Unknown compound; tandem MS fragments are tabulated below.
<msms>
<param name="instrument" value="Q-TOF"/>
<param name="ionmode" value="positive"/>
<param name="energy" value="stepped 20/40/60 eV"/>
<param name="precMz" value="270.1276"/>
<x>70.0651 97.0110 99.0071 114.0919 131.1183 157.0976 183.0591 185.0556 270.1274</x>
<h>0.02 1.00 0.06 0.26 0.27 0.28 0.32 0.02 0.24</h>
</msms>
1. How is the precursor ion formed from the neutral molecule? [M+H]+
2. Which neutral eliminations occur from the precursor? C4H9NO (morpholine) to 183.0591
3. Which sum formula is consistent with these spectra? C12H19N3O2S
4. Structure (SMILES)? O=C(NCCN1CCOCC1)NCc1cccs1
